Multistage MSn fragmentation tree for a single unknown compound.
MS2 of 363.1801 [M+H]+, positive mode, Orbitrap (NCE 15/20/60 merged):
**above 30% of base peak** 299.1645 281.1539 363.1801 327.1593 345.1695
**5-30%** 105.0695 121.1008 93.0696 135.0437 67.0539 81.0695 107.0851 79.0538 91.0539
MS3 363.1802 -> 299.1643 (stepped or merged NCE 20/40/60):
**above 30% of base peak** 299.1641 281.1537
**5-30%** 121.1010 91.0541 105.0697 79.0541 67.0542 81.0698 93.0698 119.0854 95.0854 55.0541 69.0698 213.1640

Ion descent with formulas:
C20H27O6+ -(CH4O3)-> C19H23O3+
1. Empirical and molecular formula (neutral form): C20H26O6
2. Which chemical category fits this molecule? Lipids and lipid-like molecules > Prenol lipids
3. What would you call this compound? Nodosin
4. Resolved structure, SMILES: C1(O)OCC23C(CCC(C)(C)C12)OC(=O)C12CC(CC(O)C13)C(=C)C2=O
